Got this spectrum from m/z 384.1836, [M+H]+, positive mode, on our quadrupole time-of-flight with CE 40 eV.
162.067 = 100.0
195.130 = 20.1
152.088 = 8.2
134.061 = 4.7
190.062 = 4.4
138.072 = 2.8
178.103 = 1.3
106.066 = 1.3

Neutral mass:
383.1758
Formulas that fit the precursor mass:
C20H22FN5O2 (+1.5 ppm), C20H30FNOS2 (+2.7 ppm), C17H28F3NO3S (+5.5 ppm), C14H27ClFN5O4 (+7.2 ppm), C19H30ClN3OS (-9.1 ppm); 64 CHNOPSFCl formulas within 10 ppm
Chemical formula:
C20H22FN5O2
Annotated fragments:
195.130 C11H16FN2+, 190.062 C9H8N3O2+, 162.067 C8H8N3O+, 152.088 C9H11FN+
SMILES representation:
Cc1[nH]c2ccnn2c(=O)c1CC(=O)N1CCN(c2ccccc2F)CC1C
